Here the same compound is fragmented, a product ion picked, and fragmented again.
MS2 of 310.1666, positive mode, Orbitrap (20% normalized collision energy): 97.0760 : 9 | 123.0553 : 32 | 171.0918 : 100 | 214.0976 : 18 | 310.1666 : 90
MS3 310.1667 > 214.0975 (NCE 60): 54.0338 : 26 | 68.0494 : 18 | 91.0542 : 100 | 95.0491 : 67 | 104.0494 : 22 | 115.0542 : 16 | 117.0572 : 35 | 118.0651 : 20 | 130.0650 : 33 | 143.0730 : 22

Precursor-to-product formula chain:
C17H20N5O+ -(C5H8N2)-> C12H12N3O+
Adduct: [M+H]+
Formula: C17H19N5O
Smiles: Cc1cc(C(=O)NCCc2ccn(-c3ccccc3)n2)n(C)n1
